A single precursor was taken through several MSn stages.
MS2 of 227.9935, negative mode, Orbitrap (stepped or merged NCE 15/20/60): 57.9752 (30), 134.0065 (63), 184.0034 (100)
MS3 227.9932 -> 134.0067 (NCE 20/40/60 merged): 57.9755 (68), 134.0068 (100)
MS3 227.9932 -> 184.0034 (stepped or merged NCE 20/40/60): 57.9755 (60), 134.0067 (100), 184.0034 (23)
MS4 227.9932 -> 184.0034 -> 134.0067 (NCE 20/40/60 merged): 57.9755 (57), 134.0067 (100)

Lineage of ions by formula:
C9H4F2NO2S- -(C2F2O2)-> C7H4NS-
C9H4F2NO2S- -(CO2)-> C8H4F2NS- -(CF2)-> C7H4NS-
Question: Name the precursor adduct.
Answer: [M-H]-
Question: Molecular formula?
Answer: C9H5F2NO2S
Question: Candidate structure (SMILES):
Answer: O=C(O)C(F)(F)c1nc2ccccc2s1
